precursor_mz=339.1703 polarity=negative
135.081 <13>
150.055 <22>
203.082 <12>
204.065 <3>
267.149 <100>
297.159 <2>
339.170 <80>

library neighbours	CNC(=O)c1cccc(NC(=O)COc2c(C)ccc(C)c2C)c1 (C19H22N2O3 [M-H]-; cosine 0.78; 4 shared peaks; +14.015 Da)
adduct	[M-H]-
neutral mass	340.1787
formula	C20H24N2O3
precursor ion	C20H23N2O3-
rdbe	10
groups	amide; benzene ring
smiles	CC(=O)Nc1cccc(NC(=O)C(C)Oc2ccc(C(C)C)cc2)c1
instrument	Orbitrap ID-X
collision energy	20% (normalized)
